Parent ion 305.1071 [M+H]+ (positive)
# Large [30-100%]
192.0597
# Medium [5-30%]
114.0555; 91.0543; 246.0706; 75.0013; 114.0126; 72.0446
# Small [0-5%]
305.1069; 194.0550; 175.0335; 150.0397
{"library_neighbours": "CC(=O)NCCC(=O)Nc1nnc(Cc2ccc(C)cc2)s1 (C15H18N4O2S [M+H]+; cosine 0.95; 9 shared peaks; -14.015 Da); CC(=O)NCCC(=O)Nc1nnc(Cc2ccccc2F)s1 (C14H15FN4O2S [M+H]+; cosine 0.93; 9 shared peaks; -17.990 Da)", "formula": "C14H16N4O2S", "fragments": "246.0706 C12H12N3OS+; 192.0597 C9H10N3S+; 114.0555 C5H8NO2+; 114.0126 C3H4N3S+; 91.0543 C7H7+", "smiles": "CC(=O)NCCC(=O)Nc1nnc(Cc2ccccc2)s1", "instrument": "Bruker timsTOF Pro 2", "collision_energy": "20/40/60 eV combined", "ccs": "171.1"}
